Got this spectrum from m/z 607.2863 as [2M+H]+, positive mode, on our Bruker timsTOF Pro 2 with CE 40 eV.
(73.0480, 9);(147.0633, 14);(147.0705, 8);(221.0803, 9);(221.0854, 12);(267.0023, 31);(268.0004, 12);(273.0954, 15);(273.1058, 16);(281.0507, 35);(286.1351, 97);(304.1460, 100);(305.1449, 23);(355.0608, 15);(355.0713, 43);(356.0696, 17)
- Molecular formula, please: C16H18FN3O2
- Major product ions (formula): 304.1460 C16H19FN3O2+; 286.1351 C16H17FN3O+
- What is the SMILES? CNCC1CC(F)CN1C(=O)c1cc2ccccc2c(=O)[nH]1
